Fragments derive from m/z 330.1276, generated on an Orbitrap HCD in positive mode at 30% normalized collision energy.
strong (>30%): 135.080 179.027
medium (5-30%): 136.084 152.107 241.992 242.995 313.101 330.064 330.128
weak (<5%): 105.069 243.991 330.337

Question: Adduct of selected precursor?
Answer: [M+NH4]+
Question: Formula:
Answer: C17H16N2O2S
Question: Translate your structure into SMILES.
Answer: Cc1ccccc1NC(=O)NCc1ccc(-c2cccs2)o1
